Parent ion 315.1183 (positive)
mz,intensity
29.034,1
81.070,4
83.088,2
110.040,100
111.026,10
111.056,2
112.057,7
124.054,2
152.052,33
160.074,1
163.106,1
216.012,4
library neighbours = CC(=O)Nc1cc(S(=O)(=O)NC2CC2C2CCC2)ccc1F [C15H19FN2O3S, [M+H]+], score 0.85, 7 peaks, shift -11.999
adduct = [M+H]+
formula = C14H19FN2O3S
fragments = 216.012 C8H7FNO3S+, 112.057 C6H7FN+, 110.040 C6H5FN+, 81.070 C6H9+
smiles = CC(=O)Nc1cc(S(=O)(=O)NC2CCCC2C)ccc1F
instrument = Bruker timsTOF Pro 2
collision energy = 40 eV
